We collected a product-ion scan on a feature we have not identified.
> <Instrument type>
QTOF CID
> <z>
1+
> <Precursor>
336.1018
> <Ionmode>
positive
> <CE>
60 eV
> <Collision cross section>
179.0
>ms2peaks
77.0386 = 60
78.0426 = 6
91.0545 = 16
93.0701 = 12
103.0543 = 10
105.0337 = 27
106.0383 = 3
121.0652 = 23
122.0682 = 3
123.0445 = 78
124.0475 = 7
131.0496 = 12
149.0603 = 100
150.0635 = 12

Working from [M+H]+: M = 336.1018 - 1.0073 = 335.0945 Da.
10 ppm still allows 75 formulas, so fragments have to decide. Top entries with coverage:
C13H11F2N7O2 +0.9 ppm, 100%
C15H17N3O4S +1.6 ppm, 100%
C12H18FN3O5S -1.8 ppm, 100%
C10H12F3N7O3 -2.5 ppm, 100%
C11H16F2N5O3P -4.1 ppm, 100%
Same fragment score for C15H17N3O4S and C13H11F2N7O2; reported formula C15H17N3O4S (error +1.6 ppm, RDBE 9).
Annotated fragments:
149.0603 C9H9O2+, loss of C6H9N3O2S
123.0445 C7H7O2+, loss of C8H11N3O2S
121.0652 C8H9O+, loss of C7H9N3O3S
105.0337 C7H5O+, loss of C8H13N3O3S
77.0386 C6H5+, loss of C9H13N3O4S; phenyl
Structure: COC(=O)CCc1nnc(NCc2ccc3c(c2)OCCO3)s1 (C15H17N3O4S).
